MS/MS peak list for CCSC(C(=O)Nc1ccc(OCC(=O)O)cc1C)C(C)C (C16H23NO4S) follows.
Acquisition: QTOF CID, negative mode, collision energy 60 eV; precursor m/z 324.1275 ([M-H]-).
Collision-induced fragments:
121.053 31
146.025 18
148.041 7
160.041 17
161.049 16
161.097 100
174.055 6
189.081 4
Collision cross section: 176.8
